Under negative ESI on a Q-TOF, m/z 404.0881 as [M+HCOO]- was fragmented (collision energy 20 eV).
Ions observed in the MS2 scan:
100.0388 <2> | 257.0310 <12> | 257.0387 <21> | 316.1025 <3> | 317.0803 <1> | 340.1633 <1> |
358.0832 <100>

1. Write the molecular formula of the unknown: C15H13F4N3O3
2. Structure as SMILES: CC(=O)N1CC(O)CC1c1nc(-c2cc(F)ccc2C(F)(F)F)no1
